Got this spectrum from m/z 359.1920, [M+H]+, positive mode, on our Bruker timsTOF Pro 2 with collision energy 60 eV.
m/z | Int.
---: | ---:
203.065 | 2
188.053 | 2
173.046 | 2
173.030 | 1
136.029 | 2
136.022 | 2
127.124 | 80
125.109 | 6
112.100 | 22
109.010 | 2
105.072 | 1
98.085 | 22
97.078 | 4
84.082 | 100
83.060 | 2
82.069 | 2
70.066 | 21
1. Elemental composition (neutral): C19H26N4OS
2. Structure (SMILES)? CC(C(=O)N1CCCC1c1nc2ccccc2s1)N1CCN(C)CC1
